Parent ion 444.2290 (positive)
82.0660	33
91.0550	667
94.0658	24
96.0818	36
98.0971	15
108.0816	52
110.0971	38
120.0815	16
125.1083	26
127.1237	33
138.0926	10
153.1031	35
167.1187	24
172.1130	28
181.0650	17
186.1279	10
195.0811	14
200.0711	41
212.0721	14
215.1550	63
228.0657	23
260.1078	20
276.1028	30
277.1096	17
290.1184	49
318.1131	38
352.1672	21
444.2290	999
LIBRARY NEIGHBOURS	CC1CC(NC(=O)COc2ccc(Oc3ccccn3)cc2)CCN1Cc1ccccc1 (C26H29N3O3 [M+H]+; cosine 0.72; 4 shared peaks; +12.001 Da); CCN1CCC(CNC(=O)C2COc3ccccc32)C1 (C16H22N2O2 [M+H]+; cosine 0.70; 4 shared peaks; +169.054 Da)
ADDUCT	[M+H]+
CANDIDATE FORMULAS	C22H32F3N3OS (-0.2 ppm), C27H29N3O3 (+1.9 ppm), C18H34N7O2PS (-3.4 ppm), C22H35F2N3S2 (-5.2 ppm), C24H33N3O3S (-5.7 ppm); 116 CHNOPSFCl formulas within 10 ppm
FORMULA	C27H29N3O3
FRAGMENTS	215.1550 C14H19N2+, 108.0816 C7H10N+, 91.0550 C7H7+
DIAGNOSTIC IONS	91.0550 = benzyl/tropylium
RDBE	15
GROUPS	amide; tertiary amine; benzene ring; pyridine; pyrrolidine
SMILES	O=C(COc1ccc(Oc2ccccn2)cc1)N1CCC2(CCN(Cc3ccccc3)C2)C1
INSTRUMENT	Bruker timsTOF Pro 2
COLLISION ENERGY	20/40/60 eV combined
CCS	195.8
